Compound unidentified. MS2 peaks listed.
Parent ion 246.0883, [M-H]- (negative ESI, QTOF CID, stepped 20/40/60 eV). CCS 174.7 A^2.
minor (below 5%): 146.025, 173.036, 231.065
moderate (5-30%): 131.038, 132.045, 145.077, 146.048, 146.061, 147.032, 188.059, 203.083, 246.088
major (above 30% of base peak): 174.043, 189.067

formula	C12H13N3O3
groups	amide; phenol; benzene ring
smiles	CNC(=O)Cc1noc(-c2cccc(O)c2C)n1
